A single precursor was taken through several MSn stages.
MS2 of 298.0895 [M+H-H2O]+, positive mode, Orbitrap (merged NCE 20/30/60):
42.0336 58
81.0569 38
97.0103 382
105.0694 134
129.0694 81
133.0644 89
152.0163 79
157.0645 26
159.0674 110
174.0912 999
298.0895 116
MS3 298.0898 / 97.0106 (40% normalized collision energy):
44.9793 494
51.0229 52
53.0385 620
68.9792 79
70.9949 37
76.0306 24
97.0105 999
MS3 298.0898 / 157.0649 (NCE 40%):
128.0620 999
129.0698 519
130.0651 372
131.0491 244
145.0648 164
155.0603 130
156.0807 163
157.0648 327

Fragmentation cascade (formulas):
C17H16NO2S+, minus C12H11NO2 gives C5H5S+
C17H16NO2S+, minus C6H7NOS gives C11H9O+
Give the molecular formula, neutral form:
C17H17NO3S
What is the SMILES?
CC(O)(CNC(=O)Cc1ccsc1)c1cc2ccccc2o1
